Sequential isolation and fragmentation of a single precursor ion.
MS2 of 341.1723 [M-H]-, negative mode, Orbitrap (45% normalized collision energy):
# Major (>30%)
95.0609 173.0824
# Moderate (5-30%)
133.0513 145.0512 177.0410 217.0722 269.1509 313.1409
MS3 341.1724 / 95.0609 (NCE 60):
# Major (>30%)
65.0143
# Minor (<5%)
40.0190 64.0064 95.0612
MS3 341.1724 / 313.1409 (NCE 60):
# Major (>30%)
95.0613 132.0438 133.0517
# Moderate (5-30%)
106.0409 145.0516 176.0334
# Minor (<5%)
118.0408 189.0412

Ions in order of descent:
C17H21N6O2-, minus C12H14N4O2 gives C5H7N2-
C17H21N6O2-, minus C2H4 gives C15H17N6O2-
formula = C17H22N6O2
name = 2-{[3-(3,5-dimethyl-1H-pyrazol-1-yl)propyl]amino}-3-ethyl-3H-imidazo[4,5-b]pyridine-6-carboxylic acid
smiles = CCn1c(NCCCn2nc(C)cc2C)nc2cc(C(=O)O)cnc21
